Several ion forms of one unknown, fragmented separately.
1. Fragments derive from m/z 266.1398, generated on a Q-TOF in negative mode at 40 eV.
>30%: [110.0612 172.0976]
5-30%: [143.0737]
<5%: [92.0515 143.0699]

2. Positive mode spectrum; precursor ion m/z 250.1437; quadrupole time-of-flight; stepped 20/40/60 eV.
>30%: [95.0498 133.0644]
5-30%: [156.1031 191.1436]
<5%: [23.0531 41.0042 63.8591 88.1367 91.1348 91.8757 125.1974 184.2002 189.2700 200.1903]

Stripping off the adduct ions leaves 267.1471 from 266.1398 as [M-H]-; 267.1470 from 250.1437 as [M+H-H2O]+.
FORMULA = C14H21NO4
FRAGMENTS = from the [M-H]- precursor, 172.0976 C8H14NO3-; 143.0737 C10H9N-; 143.0699 C7H11O3-; 110.0612 C6H8NO-; 92.0515 C6H6N-
SMILES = O=C(C=C1CCC1)NCC(C(=O)O)C1CCOCC1
